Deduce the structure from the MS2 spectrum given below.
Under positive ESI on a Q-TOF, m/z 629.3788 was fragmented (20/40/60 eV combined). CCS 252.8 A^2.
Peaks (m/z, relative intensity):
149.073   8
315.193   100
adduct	[2M+H]+
formula	C16H22N6O
smiles	CC(C)c1nnc2n1CCN(C(=O)c1ccnc(N(C)C)c1)C2
name	N,N-dimethyl-4-[3-(propan-2-yl)-5H,6H,7H,8H-[1,2,4]triazolo[4,3-a]pyrazine-7-carbonyl]pyridin-2-amine
